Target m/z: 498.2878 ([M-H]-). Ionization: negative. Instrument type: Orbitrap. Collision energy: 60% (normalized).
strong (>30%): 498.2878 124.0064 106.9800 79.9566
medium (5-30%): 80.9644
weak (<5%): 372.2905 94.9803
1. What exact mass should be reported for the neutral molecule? 499.2968
2. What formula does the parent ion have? C26H44NO6S-
3. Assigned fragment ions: 124.0064 C2H6NO3S-; 106.9800 C2H3O3S-; 80.9644 HO3S-; 79.9566 O3S-
4. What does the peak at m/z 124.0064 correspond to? C2H6NO3S-
5. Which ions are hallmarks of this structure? 124.0064 = taurine, 79.9566 = SO3 radical anion
6. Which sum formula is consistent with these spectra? C26H45NO6S
7. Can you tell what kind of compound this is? Steroids and steroid derivatives / Bile acids, alcohols and derivatives
8. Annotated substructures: amide; alcohol; sulfonic acid; steroid-type tetracycle
9. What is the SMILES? CC(CCC(=O)NCCS(=O)(=O)O)C1CCC2C3C(O)CC4CC(O)CCC4(C)C3CCC12C
